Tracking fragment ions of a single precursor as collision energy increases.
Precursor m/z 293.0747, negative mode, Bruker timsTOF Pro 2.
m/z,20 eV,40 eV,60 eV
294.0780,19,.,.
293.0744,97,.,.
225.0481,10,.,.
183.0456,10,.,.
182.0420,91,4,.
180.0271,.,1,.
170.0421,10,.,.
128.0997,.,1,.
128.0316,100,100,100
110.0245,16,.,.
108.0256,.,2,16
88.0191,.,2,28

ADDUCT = [M-H]-
FRAGMENTS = 225.0481 C10H7F2N2O2-; 182.0420 C9H6F2NO-; 128.0316 C6H4F2N-; 110.0245 C5H4NO2-; 108.0256 C6H3FN-; 88.0191 C6H2N-
FORMULA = C14H12F2N2O3
SMILES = O=C(CCNC(=O)c1ccco1)Nc1ccc(F)c(F)c1
NAME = N-(3,4-difluorophenyl)-3-[(furan-2-yl)formamido]propanamide
